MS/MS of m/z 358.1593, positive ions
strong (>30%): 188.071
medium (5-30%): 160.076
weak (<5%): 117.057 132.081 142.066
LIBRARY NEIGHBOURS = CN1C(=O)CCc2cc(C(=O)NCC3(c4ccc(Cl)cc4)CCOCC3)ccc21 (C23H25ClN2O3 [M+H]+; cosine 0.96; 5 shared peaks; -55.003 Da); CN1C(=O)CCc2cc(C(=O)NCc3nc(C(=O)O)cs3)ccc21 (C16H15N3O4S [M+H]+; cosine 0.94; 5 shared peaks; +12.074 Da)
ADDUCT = [M+H]+
NEUTRAL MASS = 357.1511
CANDIDATE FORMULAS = C13H22F3N3O5 (+2.4 ppm), C19H23N3O2S (+2.6 ppm), C16H24F5NS (-8.2 ppm); 65 CHNOPSFCl formulas within 10 ppm
FORMULA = C19H23N3O2S
FRAGMENTS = 188.071 C11H10NO2+; 160.076 C10H10NO+
SMILES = CN1C(=O)CCc2cc(C(=O)Nc3nc(CC(C)(C)C)cs3)ccc21
INSTRUMENT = Bruker timsTOF Pro 2
COLLISION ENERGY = 40 eV
CCS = 195.7
